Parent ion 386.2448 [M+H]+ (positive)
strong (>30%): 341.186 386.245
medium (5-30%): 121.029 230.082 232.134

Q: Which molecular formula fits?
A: C22H31N3O3
Q: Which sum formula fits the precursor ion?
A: C22H32N3O3+
Q: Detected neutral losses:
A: C2H7N (dimethylamine or ethylamine) to 341.186
Q: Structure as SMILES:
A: CN(C)C1(CNC(=O)c2ccc(OCc3c(C)noc3C)cc2)CCCCC1
Q: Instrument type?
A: Bruker timsTOF Pro 2
Q: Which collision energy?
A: 20 eV
Q: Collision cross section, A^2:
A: 207.1
